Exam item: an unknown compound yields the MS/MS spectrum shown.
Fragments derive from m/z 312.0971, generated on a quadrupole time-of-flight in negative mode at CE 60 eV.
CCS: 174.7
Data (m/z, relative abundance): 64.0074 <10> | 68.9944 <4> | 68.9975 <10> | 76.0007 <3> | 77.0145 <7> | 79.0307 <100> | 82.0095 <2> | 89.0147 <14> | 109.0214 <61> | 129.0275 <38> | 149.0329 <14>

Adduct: [M-H]-
Neutral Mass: 313.1038
Precursor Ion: C14H13F3N3O2-
Formula: C14H14F3N3O2
Groups: amide; alcohol; benzene ring; pyrazole; trifluoromethyl
Name: N-{[4-(hydroxymethyl)phenyl]methyl}-4-methyl-3-(trifluoromethyl)-1H-pyrazole-5-carboxamide
Smiles: Cc1c(C(F)(F)F)n[nH]c1C(=O)NCc1ccc(CO)cc1
